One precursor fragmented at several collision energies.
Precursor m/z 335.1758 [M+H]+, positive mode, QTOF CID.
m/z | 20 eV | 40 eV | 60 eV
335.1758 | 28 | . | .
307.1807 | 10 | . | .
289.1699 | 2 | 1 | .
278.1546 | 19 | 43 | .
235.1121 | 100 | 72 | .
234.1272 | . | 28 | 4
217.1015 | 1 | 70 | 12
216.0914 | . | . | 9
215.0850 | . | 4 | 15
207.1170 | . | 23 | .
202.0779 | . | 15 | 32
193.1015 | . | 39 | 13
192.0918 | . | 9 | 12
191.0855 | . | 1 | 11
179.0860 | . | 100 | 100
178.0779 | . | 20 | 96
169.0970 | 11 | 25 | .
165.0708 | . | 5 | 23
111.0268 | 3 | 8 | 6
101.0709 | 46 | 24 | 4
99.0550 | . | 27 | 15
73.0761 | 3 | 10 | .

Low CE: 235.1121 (C17H15O+) most intense. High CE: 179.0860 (C14H11+) most intense.
{"formula": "C21H22N2O2", "smiles": "O=C1CN(C(=O)CCCc2ccc3c(c2)-c2ccccc2C3)CCN1"}
